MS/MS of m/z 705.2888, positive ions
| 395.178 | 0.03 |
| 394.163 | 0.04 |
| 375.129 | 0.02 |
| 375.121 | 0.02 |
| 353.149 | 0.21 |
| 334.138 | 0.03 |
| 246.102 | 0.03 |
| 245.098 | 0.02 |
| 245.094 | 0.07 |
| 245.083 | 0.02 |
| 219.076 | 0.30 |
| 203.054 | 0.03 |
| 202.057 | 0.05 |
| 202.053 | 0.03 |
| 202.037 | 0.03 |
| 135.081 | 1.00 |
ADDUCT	[2M+H]+
FORMULA	C20H20N2O4
FRAGMENTS	353.149 C20H21N2O4+, 245.094 C13H13N2O3+, 219.076 C11H11N2O3+, 135.081 C9H11O+
RDBE	12
SMILES	COc1ccccc1C(C)NC(=O)c1cccc(N2C(=O)CCC2=O)c1
INSTRUMENT	Bruker timsTOF Pro 2
COLLISION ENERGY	40 eV
CCS	256.6
